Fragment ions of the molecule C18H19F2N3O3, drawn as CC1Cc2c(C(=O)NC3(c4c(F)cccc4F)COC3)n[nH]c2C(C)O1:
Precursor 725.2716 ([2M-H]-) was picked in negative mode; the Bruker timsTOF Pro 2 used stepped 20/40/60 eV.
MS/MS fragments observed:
Strong (above 30% of base peak) at m/z 312.116 [C17H15FN3O2-]	342.126 [C18H17FN3O3-]	362.132 [C18H18F2N3O3-].
Medium (5-30%) at m/z 132.058.
Collision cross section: 265.7
